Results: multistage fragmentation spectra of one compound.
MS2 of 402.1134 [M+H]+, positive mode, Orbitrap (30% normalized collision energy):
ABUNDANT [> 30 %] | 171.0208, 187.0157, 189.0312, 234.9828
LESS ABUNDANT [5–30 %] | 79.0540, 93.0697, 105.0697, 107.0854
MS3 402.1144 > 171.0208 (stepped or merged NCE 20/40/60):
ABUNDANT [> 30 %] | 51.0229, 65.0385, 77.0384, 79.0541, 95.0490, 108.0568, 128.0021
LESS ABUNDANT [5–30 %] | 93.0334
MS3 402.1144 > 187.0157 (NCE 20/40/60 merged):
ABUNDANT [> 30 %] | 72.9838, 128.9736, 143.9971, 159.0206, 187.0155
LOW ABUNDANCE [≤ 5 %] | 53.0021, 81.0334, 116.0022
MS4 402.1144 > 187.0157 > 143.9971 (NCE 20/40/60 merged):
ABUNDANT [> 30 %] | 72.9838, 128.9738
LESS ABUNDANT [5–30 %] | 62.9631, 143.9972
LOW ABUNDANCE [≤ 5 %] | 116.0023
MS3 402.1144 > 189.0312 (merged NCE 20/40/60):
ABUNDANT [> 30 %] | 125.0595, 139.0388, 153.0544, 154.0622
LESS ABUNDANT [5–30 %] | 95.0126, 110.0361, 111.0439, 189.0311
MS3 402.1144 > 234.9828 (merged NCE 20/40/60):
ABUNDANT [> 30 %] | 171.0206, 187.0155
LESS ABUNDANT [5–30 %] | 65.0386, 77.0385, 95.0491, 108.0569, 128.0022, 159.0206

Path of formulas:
C18H25ClNO5S+ -(C10H17NO3S)-> C8H8ClO2+
C18H25ClNO5S+ -(C10H17NO)-> C8H8ClO4S+
Formula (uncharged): C18H24ClNO5S. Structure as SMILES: COc1cc(Cl)c(S(=O)(=O)N2CC3(CCOCC3)C2C2CC2)cc1OC.
